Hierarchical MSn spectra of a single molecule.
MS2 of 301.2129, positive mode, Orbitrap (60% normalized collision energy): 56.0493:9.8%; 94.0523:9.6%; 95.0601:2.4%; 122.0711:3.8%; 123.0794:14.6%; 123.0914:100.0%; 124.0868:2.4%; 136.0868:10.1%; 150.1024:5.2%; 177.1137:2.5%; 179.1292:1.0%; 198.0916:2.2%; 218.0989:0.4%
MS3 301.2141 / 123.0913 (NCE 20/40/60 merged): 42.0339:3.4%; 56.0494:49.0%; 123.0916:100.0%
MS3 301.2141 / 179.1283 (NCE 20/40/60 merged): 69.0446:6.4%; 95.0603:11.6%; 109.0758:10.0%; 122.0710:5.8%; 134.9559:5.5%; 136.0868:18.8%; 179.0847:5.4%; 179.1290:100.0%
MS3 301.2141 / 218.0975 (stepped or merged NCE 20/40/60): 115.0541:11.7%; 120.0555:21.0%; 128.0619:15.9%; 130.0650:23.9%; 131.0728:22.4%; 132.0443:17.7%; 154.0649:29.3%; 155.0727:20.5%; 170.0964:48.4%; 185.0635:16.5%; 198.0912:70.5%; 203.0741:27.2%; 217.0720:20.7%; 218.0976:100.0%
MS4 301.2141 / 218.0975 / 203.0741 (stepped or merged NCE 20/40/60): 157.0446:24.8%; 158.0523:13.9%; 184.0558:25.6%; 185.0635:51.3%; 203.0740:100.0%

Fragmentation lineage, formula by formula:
C16H25N6+, minus C9H14N4 gives C7H11N2+
C16H25N6+, minus C7H10N2 gives C9H15N4+
ADDUCT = [M+H]+
FORMULA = C16H24N6
SMILES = Cc1nccc(N2CCN(Cc3c(C)nn(C)c3C)CC2)n1
